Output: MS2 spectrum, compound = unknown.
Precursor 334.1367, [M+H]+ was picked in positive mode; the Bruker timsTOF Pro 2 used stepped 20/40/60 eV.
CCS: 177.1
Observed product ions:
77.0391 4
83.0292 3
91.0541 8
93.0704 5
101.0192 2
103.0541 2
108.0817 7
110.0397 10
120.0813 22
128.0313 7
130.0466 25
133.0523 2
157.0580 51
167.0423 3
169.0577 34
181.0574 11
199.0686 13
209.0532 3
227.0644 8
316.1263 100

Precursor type [M+H]+; M(neutral) = 334.1367 - 1.0073 = 333.1294 Da.
formula_candidates=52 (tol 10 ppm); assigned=C17H17F2N3O2; error=+1.6 ppm; rdbe=10
Identify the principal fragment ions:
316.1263 C17H16F2N3O+, loss of water (H2O)
169.0577 C8H7F2N2+, loss of C9H11NO2
157.0580 C7H7F2N2+, loss of C10H11NO2
130.0466 C6H6F2N+, loss of C11H12N2O2
120.0813 C8H10N+, loss of C9H8F2N2O2
Explained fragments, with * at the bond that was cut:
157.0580 *CNc1cc(F)c(F)cc1N*
Conclusion: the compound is CC(=O)Nc1cc(F)c(F)cc1NCC(=O)Nc1ccc(C)cc1, formula C17H17F2N3O2.
